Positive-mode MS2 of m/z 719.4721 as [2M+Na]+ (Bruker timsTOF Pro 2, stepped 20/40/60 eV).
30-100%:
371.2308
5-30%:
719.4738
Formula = C20H32N2O3
Precursor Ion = C40H64N4NaO6+
Fragments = 371.2308 C20H32N2NaO3+
